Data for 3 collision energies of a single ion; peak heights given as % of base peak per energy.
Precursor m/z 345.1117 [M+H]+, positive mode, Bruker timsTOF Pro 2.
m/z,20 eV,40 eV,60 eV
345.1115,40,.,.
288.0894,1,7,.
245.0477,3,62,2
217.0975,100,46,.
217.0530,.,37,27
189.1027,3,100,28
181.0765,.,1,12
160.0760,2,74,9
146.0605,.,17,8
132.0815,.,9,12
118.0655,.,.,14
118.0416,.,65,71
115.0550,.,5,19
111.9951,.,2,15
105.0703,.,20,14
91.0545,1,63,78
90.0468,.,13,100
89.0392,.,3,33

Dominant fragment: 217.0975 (C12H13N2O2+) at low energy, 90.0468 (C7H6+) at high energy.
fragments	245.0477 C13H10ClN2O+, 217.0975 C12H13N2O2+, 217.0530 C12H10ClN2+, 189.1027 C11H13N2O+, 181.0765 C12H9N2+, 160.0760 C10H10NO+, 146.0605 C9H8NO+, 132.0815 C9H10N+
formula	C17H17ClN4O2
name	4-(4-{[(3-chloropyridin-2-yl)amino]methyl}benzoyl)piperazin-2-one
smiles	O=C1CN(C(=O)c2ccc(CNc3ncccc3Cl)cc2)CCN1
